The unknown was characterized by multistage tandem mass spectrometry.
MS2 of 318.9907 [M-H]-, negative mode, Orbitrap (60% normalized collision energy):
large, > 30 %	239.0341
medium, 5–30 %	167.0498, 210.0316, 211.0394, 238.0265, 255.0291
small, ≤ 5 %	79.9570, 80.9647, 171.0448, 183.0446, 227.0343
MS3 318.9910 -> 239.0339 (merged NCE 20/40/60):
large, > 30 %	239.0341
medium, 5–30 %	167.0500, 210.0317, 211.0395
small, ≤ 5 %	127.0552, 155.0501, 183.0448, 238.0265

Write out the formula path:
C14H7O7S- -(O3S)-> C14H7O4-
Q: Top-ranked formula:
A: C14H8O7S
Q: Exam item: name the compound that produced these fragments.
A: 3-Alizarinsulfonic acid
Q: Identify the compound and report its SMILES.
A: O=C1c2ccccc2C(=O)c2c1cc(S(=O)(=O)O)c(O)c2O
